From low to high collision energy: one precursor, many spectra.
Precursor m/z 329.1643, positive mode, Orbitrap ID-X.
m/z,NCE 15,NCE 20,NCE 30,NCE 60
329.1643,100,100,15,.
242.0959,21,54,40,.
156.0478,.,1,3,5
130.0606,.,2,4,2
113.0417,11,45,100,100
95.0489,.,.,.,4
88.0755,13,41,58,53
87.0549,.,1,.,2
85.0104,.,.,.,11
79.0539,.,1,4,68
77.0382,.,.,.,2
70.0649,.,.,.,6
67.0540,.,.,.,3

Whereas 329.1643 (C14H25N4O3S+) is the most intense fragment under gentle conditions, 113.0417 (C6H9S+) prevails under harsh ones.
Question: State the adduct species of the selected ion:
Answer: [M+H]+
Question: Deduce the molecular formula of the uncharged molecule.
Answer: C14H24N4O3S
Question: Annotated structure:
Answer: O=C1NCCN1C(=O)NCC1(N2CCOCC2)CCSCC1
